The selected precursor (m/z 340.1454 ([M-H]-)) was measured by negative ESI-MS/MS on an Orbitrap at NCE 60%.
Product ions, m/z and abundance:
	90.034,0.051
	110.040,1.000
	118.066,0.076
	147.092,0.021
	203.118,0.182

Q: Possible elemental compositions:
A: C14H21ClFN7 (-1.2 ppm), C19H20FN3O2 (-3.7 ppm), C11H22ClF2N7O (-4.6 ppm); 23 CHNOPSFCl formulas within 5 ppm
Q: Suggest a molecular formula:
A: C19H20FN3O2
Q: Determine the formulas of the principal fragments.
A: 203.118 C12H15N2O-; 118.066 C8H8N-; 110.040 C6H5FN-; 90.034 C6H4N-
Q: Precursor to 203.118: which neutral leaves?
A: C7H4FNO
Q: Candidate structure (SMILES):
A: c1cc(NC(=O)Nc2ccccc2F)cc2c1CCN(C(=O)CC)C2
